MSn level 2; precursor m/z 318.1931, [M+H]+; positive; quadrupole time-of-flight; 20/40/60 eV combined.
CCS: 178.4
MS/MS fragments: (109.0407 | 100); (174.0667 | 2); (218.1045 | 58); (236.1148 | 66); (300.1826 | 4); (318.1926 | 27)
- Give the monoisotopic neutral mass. 317.1852
- Predicted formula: C16H23N5O2
- Main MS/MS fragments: 300.1826 C16H22N5O+, 236.1148 C10H14N5O2+, 218.1045 C10H12N5O+, 109.0407 C5H5N2O+
- Give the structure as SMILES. Cc1c(NC(=O)c2ccn(C)n2)c(=O)n(C2CCCCC2)n1C
